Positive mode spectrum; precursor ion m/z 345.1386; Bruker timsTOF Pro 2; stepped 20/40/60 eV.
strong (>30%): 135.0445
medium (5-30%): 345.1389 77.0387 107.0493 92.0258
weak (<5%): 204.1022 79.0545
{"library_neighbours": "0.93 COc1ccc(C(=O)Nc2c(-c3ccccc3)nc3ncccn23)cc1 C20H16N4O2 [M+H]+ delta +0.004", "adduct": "[M+H]+", "candidate_formulas": "C17H20N4O2S (+1.8 ppm), C10H20F3N6O2P (-7.0 ppm), C17H17FN4O3 (+8.3 ppm), C14H16N8O3 (-9.3 ppm); 72 CHNOPSFCl formulas within 10 ppm", "formula": "C17H20N4O2S", "smiles": "COc1ccc(C(=O)N2CCN(c3nc(C4CC4)ns3)CC2)cc1", "name": "1-(3-cyclopropyl-1,2,4-thiadiazol-5-yl)-4-(4-methoxybenzoyl)piperazine"}
